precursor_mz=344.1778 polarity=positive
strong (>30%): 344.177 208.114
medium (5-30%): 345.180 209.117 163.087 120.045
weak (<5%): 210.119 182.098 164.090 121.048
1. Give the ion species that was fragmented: [M+H]+
2. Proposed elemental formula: C19H22FN3O2
3. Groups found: amide; aniline nitrogen; benzene ring; pyridine; morpholine; aryl fluoride
4. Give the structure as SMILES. Cc1cncc(C(=O)NC(C)c2cc(F)ccc2N2CCOCC2)c1
5. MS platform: Bruker timsTOF Pro 2
6. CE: 20 eV
7. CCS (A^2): 185.0
